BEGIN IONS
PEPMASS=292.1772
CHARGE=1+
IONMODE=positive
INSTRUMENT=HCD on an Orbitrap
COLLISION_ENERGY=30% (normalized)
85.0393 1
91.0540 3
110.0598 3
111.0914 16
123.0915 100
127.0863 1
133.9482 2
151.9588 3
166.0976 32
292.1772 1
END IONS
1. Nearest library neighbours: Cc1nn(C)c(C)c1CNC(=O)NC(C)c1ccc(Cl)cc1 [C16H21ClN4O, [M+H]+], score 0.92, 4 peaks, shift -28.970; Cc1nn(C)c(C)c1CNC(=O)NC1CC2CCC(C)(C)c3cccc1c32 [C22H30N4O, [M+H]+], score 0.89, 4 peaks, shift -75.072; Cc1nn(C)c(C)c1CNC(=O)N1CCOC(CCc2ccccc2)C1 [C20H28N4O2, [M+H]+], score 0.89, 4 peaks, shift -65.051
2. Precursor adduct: [M+H]+
3. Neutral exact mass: 291.1695
4. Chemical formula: C14H21N5O2
5. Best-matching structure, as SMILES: N(C(=O)NCc1c(C)nn(C)c1C)c1c(C)noc1CC
